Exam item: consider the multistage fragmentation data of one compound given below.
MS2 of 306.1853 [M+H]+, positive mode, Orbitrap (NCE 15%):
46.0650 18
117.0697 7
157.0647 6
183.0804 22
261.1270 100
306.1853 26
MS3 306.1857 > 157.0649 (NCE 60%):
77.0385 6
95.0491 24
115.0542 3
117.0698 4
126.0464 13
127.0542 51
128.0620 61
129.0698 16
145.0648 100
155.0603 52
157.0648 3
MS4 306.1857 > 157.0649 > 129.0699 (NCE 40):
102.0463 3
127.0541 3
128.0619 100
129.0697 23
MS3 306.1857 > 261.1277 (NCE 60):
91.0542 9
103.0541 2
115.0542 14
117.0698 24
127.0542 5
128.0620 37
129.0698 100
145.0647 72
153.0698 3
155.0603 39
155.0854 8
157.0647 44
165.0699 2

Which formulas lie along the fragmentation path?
C21H24NO+ -(C10H15N)-> C11H9O+ -(CO)-> C10H9+
C21H24NO+ -(C2H7N)-> C19H17O+
Q: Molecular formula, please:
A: C21H23NO
Q: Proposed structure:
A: CN(C)C(CCOc1cccc2ccccc12)c1ccccc1
Q: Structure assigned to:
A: Dapoxetine
